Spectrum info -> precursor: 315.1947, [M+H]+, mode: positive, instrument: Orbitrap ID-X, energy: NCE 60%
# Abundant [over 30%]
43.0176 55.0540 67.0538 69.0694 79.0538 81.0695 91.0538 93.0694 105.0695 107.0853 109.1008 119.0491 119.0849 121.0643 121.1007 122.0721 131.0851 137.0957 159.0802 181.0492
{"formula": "C20H26O3", "smiles": "CC(C=CC1=C(C)C(=O)CCC1(C)C)=CC=CC(C)=CC(=O)O", "name": "4-Oxoretinoic acid"}
